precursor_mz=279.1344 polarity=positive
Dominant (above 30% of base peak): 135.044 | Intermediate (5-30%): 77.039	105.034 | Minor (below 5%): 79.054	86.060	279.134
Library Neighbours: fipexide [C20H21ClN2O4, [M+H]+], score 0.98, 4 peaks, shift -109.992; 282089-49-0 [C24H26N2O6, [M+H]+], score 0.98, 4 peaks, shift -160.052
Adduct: [M+H]+
Formula: C14H18N2O4
Smiles: CN(Cc1ccc2c(c1)OCO2)C(=O)C1CC(O)CN1
Instrument: Bruker timsTOF Pro 2
Collision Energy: stepped 20/40/60 eV
Ccs: 166.8
